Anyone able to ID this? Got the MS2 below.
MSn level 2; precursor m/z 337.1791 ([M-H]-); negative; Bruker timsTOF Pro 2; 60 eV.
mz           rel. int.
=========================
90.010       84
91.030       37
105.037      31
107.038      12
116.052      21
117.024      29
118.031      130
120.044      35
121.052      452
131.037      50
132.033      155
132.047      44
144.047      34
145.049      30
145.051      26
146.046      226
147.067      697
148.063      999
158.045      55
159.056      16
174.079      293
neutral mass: 338.1855
fragments: 132.033 C5H2N5-; 121.052 C5H5N4-; 118.031 C7H4NO-
formula: C18H22N6O
rdbe: 11
smiles: COc1cccc(N2CCC(Nc3ncnc4c3cnn4C)CC2)c1
